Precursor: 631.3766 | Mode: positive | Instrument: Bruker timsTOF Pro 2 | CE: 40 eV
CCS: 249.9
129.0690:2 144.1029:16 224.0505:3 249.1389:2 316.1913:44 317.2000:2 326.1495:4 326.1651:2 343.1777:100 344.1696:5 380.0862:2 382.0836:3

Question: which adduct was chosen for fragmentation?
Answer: [2M+H]+
Question: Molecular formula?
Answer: C19H25NO3
Question: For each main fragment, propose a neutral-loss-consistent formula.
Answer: 316.1913 C19H26NO3+; 144.1029 C7H14NO2+
Question: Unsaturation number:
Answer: 8
Question: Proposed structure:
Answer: CC1CN(C(=O)CC2CCc3ccccc3C2)CCC1C(=O)O
